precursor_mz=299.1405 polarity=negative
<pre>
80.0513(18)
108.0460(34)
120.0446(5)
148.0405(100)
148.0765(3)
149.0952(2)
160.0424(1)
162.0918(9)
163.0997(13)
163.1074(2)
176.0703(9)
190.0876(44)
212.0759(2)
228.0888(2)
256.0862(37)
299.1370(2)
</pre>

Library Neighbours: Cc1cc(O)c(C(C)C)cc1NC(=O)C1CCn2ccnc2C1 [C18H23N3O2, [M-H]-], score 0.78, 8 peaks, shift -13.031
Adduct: [M-H]-
Candidate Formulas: C17H20N2O3 (+1.3 ppm), C10H26ClN4O2P (-1.4 ppm), C15H17FN6 (-7.0 ppm), C12H26F2N2S2 (-9.2 ppm); 33 CHNOPSFCl formulas within 10 ppm
Formula: C17H20N2O3
Fragments: 256.0862 C14H12N2O3-, 190.0876 C11H12NO2-, 148.0405 C8H6NO2-
Name: N-[4-hydroxy-2-methyl-5-(propan-2-yl)phenyl]-1-methyl-2-oxo-1,2-dihydropyridine-4-carboxamide
Smiles: Cc1cc(O)c(C(C)C)cc1NC(=O)c1ccn(C)c(=O)c1
Instrument: Bruker timsTOF Pro 2
Collision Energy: 40 eV
Ccs: 180.7
